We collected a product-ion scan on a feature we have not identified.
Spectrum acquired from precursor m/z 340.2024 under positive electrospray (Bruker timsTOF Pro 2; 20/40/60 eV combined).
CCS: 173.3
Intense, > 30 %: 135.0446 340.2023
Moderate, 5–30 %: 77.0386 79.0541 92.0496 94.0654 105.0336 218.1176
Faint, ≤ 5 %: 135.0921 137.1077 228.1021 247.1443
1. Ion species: [M+H]+
2. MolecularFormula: C20H25N3O2
3. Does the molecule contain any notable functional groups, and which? tertiary amine; benzene ring; pyridine; pyrrolidine
4. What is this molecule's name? ({1-[(1,3-dioxaindan-4-yl)methyl]pyrrolidin-3-yl}methyl)(methyl)[(pyridin-3-yl)methyl]amine
5. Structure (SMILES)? CN(Cc1cccnc1)CC1CCN(Cc2cccc3c2OCO3)C1
